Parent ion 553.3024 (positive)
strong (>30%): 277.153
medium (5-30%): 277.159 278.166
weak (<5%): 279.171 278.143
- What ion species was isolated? [2M+H]+
- Which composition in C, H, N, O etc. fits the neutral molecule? C15H20N2O3
- Precursor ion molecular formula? C30H41N4O6+
- In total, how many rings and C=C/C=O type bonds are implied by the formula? 7
- MS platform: Bruker timsTOF Pro 2
- Energy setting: 20 eV
- CCS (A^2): 226.7
